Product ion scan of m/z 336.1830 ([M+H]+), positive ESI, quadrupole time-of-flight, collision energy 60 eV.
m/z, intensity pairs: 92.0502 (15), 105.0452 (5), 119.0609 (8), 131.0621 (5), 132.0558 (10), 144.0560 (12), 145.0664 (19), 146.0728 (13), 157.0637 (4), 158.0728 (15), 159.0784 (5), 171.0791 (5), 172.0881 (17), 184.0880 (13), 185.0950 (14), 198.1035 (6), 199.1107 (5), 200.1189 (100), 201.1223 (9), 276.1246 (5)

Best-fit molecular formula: C19H21N5O
Structure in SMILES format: Cc1cc(C(=O)NCc2ccncc2)c2nc3n(c2n1)CCCCC3
Compound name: 4-methyl-N-[(pyridin-4-yl)methyl]-1,3,8-triazatricyclo[7.5.0.0,2,7]tetradeca-2,4,6,8-tetraene-6-carboxamide
